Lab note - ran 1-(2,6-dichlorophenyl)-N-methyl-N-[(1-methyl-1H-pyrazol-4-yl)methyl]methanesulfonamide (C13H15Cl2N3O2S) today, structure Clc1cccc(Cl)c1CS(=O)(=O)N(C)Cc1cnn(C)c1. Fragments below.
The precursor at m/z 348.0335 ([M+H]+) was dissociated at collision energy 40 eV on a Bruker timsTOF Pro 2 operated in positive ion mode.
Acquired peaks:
- intense: 124.087 [C6H10N3+]
- moderate: 95.061 [C5H7N2+]; 96.069 [C5H8N2+]; 110.072 [C5H8N3+]; 158.977 [C7H5Cl2+]
- faint: 83.061 [C4H7N2+]; 97.076 [C5H9N2+]
